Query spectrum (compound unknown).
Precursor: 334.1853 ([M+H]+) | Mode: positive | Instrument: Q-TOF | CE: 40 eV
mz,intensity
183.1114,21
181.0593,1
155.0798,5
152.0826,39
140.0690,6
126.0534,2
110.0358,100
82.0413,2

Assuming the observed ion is [M+H]+, M is 334.1853 - 1.0073 = 333.1780 Da.
Of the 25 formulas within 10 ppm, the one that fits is C14H22F3N5O (+1.1 ppm, RDBE 5).
The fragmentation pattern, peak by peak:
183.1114 C7H14F3N2+, loss of C7H9N3O
155.0798 C5H10F3N2+, loss of C9H13N3O
152.0826 C7H10N3O+, loss of C7H13F3N2
140.0690 C5H9F3N+, loss of C9H14N4O
110.0358 C4H4N3O+, loss of C10H19F3N2
Suggested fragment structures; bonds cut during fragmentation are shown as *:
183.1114 *N1CCCN(CC(F)(F)F)CC1
152.0826 *C(=O)Nc1ccn(C(C)C)n1
110.0358 *C(=O)Nc1ccn(*)n1
Spectrum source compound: CC(C)n1ccc(NC(=O)N2CCCN(CC(F)(F)F)CC2)n1, C14H22F3N5O.
